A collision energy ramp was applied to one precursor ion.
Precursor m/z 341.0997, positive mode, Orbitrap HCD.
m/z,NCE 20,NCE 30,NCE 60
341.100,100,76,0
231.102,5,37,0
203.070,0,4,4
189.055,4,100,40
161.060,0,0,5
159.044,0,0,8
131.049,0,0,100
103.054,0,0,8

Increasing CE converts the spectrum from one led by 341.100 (C17H18NaO6+) to one led by 131.049 (C9H7O+).
Adduct	[M+Na]+
Formula	C17H18O6
Name	Hainanmurpanin
Smiles	COc1ccc2ccc(=O)oc2c1C(OC(C)=O)C(=O)C(C)C
